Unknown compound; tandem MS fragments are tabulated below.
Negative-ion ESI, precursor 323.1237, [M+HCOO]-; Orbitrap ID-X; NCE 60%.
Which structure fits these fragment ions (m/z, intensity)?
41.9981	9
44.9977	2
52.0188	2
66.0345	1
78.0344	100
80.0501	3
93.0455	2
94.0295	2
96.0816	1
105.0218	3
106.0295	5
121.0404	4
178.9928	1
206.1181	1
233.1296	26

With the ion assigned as [M+HCOO]-, the free molecule has mass 323.1237 - 44.9982 = 278.1255.
Neutral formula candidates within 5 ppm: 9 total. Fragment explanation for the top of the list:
C8H19N6O3P -0.5 ppm, 99%
C15H19FN2S +0.7 ppm, 99%
C9H19ClN6O2 -1.1 ppm, 92%
C14H18N2O4 -4.2 ppm, 99%
Fragment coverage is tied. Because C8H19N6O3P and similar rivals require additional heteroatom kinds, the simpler C14H18N2O4 is chosen (-4.2 ppm; RDBE 7).
Reading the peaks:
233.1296 C13H17N2O2-, loss of C2H2O4
121.0404 C6H5N2O-, loss of C9H14O5
106.0295 C6H4NO-, loss of C9H15NO5
80.0501 C5H6N-, loss of C10H13NO6
78.0344 C5H4N-, loss of C10H15NO6
41.9981 CNO-, loss of C14H19NO5; cyanate
Identified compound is 6-[(2,2-dimethyloxan-4-yl)carbamoyl]pyridine-2-carboxylic acid; C14H18N2O4; CC1(C)CC(NC(=O)c2cccc(C(=O)O)n2)CCO1
